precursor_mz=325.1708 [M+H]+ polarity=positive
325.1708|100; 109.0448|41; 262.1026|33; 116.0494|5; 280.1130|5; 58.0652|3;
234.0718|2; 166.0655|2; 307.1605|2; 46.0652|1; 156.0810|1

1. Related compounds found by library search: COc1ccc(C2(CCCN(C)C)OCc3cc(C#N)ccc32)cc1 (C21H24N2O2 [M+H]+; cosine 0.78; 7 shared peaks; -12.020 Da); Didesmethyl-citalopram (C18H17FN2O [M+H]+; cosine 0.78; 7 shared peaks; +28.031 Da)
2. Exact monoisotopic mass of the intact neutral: 324.1638
3. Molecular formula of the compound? C20H21FN2O
4. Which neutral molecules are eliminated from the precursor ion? C2H7N (dimethylamine or ethylamine) to 280.1130
5. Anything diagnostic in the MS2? 109.0448 = fluorobenzyl, 58.0652 = dimethyliminium
6. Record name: Escitalopram
7. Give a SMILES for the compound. CN(C)CCCC1(c2ccc(F)cc2)OCc2cc(C#N)ccc21
8. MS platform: Orbitrap ID-X
9. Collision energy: NCE 20%
